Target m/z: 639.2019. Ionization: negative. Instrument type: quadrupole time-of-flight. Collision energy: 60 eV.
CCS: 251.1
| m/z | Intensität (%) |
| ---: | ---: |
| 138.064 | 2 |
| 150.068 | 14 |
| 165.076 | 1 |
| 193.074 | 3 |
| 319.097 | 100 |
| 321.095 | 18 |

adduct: [2M-H]-
neutral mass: 320.1040
formula: C15H17ClN4O2
fragments: 319.097 C15H16ClN4O2-
name: 5-[1-(2-chloro-4-methylbenzoyl)piperidin-4-yl]-2,3-dihydro-1H-1,2,4-triazol-3-one
smiles: Clc1cc(C)ccc1C(=O)N1CCC(c2nc(=O)[nH][nH]2)CC1
